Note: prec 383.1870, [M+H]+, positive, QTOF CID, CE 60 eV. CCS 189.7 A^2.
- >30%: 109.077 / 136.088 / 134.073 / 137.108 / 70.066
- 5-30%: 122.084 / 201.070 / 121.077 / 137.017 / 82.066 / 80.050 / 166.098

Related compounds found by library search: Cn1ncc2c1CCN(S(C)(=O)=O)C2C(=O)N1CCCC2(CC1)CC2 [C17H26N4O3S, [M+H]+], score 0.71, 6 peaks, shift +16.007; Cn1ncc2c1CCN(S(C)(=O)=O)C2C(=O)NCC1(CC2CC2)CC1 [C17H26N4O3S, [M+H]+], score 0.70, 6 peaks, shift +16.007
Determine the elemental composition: C16H26N6O3S
Groups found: methoxy; sulfonamide; pyrazole
Proposed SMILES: C(C)c1c(S(=O)(=O)NC2CCCn3nc(COC)nc32)c(CC)nn1C
